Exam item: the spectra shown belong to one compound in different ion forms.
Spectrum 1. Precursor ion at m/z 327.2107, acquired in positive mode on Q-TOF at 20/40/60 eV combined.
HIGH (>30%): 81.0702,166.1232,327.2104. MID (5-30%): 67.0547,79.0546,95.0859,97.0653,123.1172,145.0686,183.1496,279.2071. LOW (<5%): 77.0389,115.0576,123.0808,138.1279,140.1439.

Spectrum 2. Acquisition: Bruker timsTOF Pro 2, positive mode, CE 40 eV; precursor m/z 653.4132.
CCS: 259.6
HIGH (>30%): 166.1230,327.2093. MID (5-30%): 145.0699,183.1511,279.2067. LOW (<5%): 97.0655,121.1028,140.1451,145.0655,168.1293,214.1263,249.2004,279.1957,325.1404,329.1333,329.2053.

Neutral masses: 326.2034 from 327.2107 as [M+H]+; 326.2030 from 653.4132 as [2M+H]+.
- Which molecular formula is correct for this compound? C17H30N2O2S
- What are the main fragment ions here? from the [M+H]+ precursor, 279.2071 C16H27N2O2+; 166.1232 C10H16NO+; 123.1172 C9H15+; 81.0702 C6H9+; 79.0546 C6H7+
- Structure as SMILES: C1(CNC(=O)N2C(C)CC3CCCCC32)(SC)CCOCC1
